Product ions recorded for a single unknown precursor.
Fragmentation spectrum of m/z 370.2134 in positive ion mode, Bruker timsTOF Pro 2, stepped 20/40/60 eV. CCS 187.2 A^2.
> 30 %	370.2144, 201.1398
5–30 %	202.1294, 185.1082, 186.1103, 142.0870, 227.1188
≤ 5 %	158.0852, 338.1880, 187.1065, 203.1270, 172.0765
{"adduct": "[M+H]+", "neutral_mass": "369.2052", "precursor_ion": "C21H28N3O3+", "fragments": "227.1188 C14H15N2O+; 201.1398 C13H17N2+; 185.1082 C12H13N2+; 158.0852 C10H10N2+; 142.0870 C7H12NO2+", "formula": "C21H27N3O3", "rdbe": "10", "groups": "amide, methoxy, carbamate, benzene ring, pyridine, piperidine", "name": "methyl 3-{[2-methyl-3-(propan-2-yl)quinolin-4-yl]carbamoyl}piperidine-1-carboxylate", "smiles": "COC(=O)N1CCCC(C(=O)Nc2c(C(C)C)c(C)nc3ccccc23)C1"}
